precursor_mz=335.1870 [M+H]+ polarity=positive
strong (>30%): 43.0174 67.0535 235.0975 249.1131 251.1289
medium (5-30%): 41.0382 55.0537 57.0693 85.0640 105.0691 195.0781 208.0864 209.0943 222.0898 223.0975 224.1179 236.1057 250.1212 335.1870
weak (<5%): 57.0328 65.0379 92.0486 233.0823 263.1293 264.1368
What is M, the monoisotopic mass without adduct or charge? 334.1794. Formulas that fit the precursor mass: C20H22N4O (+1.1 ppm), C12H23F5N4O (+1.6 ppm), C9H25ClF2N8O (-3.2 ppm); 16 CHNOPSFCl formulas within 5 ppm. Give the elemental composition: C20H22N4O. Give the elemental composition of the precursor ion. C20H23N4O+. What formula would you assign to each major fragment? 235.0975 C14H11N4+, 67.0535 C5H7+, 43.0174 C2H3O+. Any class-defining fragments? 57.0693 = butyl cation. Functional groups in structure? nitrile, benzene ring, pyridine, imidazole. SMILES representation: c12ccccc1n1c(NCC3CCCO3)c(CC)c(C)c(C#N)c1n2. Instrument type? Orbitrap ID-X. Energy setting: 60% (normalized).
